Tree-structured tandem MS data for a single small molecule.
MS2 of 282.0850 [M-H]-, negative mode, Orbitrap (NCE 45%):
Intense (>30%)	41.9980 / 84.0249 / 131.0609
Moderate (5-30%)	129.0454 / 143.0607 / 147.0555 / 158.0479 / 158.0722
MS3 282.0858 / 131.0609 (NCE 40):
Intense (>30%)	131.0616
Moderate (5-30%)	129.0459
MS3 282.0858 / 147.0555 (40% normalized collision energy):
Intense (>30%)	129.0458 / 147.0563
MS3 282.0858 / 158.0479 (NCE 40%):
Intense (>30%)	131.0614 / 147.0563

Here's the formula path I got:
C13H11F3N3O-, minus C5H4F3NO gives C8H7N2-
C13H11F3N3O-, minus C4H5F3N gives C9H6N2O-
1. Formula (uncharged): C13H12F3N3O
2. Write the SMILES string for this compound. O=C(Cc1c[nH]c2ncccc12)N1CC(C(F)(F)F)C1
